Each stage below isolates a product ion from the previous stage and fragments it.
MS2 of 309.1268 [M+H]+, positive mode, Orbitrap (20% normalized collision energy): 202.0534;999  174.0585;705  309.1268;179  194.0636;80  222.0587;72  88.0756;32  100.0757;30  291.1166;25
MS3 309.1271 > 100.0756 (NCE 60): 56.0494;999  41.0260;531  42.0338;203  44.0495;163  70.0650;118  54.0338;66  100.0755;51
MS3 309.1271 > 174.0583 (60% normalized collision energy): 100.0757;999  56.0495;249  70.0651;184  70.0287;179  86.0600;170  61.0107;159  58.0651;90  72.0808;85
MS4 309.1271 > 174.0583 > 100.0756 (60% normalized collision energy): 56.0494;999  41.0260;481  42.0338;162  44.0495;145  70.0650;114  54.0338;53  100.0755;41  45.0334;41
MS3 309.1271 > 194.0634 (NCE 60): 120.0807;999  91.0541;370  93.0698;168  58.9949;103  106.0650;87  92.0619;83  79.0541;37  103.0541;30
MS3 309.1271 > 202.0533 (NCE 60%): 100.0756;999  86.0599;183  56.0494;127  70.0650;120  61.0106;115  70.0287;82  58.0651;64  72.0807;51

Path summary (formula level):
C15H21N2O3S+ -(C10H11NO2S)-> C5H10NO+
C15H21N2O3S+ -(C8H9NO)-> C7H12NO2S+ -(C2H2OS)-> C5H10NO+
C15H21N2O3S+ -(C5H9NO2)-> C10H12NOS+
C15H21N2O3S+ -(C7H9N)-> C8H12NO3S+
Q: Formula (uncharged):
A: C15H20N2O3S
Q: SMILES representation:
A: Cc1ccc(NC(=O)CSCC(=O)N2CCOCC2)cc1
